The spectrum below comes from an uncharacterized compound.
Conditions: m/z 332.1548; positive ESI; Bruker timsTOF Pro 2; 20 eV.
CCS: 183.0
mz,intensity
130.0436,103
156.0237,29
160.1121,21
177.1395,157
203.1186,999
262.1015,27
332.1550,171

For [M+H]+ the neutral molecule weighs 332.1548 - 1.0073 = 331.1475.
formula_candidates=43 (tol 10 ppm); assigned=C16H21N5OS; error=+2.5 ppm; rdbe=9
Product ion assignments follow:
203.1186 C12H15N2O+, loss of C4H7N3S
177.1395 C11H17N2+, loss of C5H5N3OS
130.0436 C4H8N3S+, loss of C12H14N2O
Fragmentation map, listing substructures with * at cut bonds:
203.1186 *C(=O)NC1CCN(C)C1c1ccccc1
177.1395 *NC1CCN(C)C1c1ccccc1
130.0436 *Nc1nnc(CC)s1
Our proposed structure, O=C(Nc1nnc(CC)s1)NC1CCN(C)C1c1ccccc1, matches the formula C16H21N5OS.
